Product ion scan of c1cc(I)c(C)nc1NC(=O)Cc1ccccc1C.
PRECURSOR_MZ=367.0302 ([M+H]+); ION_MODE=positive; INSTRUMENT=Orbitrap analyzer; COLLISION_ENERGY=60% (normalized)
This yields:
105.069 999 C8H9+
108.068 799 C6H8N2+
234.973 722 C6H8IN2+
97.039 55
79.054 48 C6H7+
81.057 44
107.060 35 C6H7N2+
115.054 25 C9H7+
103.054 25 C8H7+
91.041 23 C6H5N+
235.957 22
